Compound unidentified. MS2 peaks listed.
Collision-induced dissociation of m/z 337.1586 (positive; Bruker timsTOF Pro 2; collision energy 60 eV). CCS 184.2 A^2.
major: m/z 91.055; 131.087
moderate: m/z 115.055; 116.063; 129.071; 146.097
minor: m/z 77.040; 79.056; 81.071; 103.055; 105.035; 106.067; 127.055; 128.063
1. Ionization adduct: [M+H]+
2. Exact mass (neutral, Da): 336.1508
3. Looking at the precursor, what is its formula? C17H25N2O3S+
4. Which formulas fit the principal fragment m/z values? 131.087 C10H11+; 129.071 C10H9+; 116.063 C9H8+; 115.055 C9H7+; 91.055 C7H7+
5. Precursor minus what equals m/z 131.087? C7H14N2O3S
6. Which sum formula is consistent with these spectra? C17H24N2O3S
7. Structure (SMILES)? O=C(NCC1CCS(=O)(=O)CC1)N1CCC(c2ccccc2)C1
